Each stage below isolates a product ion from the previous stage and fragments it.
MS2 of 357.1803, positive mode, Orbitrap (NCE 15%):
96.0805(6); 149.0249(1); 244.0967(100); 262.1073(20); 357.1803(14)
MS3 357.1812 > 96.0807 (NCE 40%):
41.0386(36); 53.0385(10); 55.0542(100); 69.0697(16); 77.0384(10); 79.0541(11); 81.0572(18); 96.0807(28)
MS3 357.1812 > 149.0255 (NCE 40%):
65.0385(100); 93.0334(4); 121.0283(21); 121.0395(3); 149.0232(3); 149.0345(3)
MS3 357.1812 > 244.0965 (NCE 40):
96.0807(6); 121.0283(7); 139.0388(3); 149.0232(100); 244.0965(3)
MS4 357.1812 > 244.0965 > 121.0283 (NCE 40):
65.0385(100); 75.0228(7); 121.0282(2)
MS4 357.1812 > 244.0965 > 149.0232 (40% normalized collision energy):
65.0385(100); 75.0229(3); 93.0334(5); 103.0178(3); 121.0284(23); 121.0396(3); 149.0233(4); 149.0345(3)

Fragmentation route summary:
C20H25N2O4+ -(C14H15NO4)-> C6H10N+
C20H25N2O4+ -(C9H22NO4)-> C11H3N+
C20H25N2O4+ -(C6H11NO)-> C14H14NO3+ -(C7H9NO)-> C7H5O2+
Q: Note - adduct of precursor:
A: [M+H]+
Q: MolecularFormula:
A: C20H24N2O4
Q: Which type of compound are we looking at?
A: Benzenoids > Benzene and substituted derivatives > Benzoic acids and derivatives
Q: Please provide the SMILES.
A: C1CCCCC(=O)N1C(=O)c1cccc(C(=O)N2CCCCCC2=O)c1
